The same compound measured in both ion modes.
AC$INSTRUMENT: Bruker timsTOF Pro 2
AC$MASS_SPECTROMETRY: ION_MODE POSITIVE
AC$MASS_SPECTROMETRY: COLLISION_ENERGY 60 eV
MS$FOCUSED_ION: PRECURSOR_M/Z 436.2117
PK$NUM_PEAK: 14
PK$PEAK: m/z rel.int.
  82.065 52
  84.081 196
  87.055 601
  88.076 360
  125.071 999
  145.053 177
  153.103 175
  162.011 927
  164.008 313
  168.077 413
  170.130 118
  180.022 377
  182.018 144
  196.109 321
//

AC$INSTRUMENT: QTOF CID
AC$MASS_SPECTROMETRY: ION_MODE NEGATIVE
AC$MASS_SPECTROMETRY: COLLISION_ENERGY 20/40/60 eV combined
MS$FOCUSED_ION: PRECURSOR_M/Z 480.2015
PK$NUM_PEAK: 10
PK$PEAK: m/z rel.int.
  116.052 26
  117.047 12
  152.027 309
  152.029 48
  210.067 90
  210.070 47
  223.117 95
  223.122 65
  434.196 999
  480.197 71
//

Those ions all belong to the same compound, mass 435.2044 from 436.2117 as [M+H]+, 435.2033 from 480.2015 as [M+HCOO]-.
- What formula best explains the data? C21H30ClN5O3
- Major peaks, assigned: from the [M+H]+ precursor, 180.022 C9H7ClNO+; 168.077 C7H10N3O2+; 162.011 C9H5ClN+; 125.071 C6H9N2O+; 87.055 C3H7N2O+
- 2D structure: O=C(NCC(c1ccc(Cl)cc1)N1CCOCC1)N1CCC(N2CCNC2=O)CC1
